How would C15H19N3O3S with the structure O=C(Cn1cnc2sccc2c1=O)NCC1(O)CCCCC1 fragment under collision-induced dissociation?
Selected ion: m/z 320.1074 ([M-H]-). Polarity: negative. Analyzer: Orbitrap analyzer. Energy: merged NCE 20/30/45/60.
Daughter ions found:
- 41.9981;309
- 82.9956;43
- 150.9966;394
- 154.0868;226
- 165.0122;807
- 320.1069;999
